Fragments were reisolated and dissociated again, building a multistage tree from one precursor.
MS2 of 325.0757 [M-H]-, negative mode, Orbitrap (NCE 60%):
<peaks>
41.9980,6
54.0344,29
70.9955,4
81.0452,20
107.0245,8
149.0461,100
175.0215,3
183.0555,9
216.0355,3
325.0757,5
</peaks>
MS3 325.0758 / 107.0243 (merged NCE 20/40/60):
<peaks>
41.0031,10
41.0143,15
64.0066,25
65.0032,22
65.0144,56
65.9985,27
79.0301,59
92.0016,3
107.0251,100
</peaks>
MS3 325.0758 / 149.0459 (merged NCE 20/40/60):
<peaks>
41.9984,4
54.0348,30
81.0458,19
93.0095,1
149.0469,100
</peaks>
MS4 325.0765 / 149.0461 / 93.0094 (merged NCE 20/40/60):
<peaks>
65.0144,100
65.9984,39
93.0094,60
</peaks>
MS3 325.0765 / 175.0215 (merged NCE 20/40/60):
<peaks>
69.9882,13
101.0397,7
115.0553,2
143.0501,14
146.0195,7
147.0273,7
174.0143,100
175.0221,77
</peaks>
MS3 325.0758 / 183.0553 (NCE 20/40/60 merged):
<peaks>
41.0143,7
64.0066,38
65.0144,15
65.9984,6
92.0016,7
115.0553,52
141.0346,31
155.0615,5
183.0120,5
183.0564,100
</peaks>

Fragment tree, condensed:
C16H13N4O2S-, minus C11H10N2OS gives C5H3N2O-
1. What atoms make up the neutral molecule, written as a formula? C16H14N4O2S
2. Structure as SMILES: CC(=O)c1sc(NC(=O)c2ccnn2C)nc1-c1ccccc1
